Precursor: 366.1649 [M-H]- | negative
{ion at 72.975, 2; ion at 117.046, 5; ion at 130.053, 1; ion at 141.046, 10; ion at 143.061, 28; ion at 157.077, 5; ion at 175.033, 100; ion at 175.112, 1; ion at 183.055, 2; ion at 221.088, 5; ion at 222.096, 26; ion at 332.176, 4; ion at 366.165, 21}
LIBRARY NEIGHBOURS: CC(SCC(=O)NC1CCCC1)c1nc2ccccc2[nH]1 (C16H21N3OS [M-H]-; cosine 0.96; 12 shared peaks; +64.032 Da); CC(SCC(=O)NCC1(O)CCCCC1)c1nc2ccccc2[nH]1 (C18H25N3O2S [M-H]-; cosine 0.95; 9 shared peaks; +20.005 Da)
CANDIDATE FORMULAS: C21H25N3OS (+0.9 ppm), C11H26N7O5P (-3.1 ppm), C13H24ClF2N7O (+6.2 ppm), C12H24F2N7O2P (+6.7 ppm), C14H30N3O4PS (+7.4 ppm); 55 CHNOPSFCl formulas within 10 ppm
FORMULA: C21H25N3OS
FRAGMENTS: 222.096 C12H16NOS-, 175.033 C9H7N2S-, 143.061 C9H7N2-
NAME: 2-{[1-(1H-1,3-benzodiazol-2-yl)ethyl]sulfanyl}-N-(4-phenylbutan-2-yl)acetamide
SMILES: CC(CCc1ccccc1)NC(=O)CSC(C)c1nc2ccccc2[nH]1
INSTRUMENT: Bruker timsTOF Pro 2
COLLISION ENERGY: stepped 20/40/60 eV
CCS: 189.4
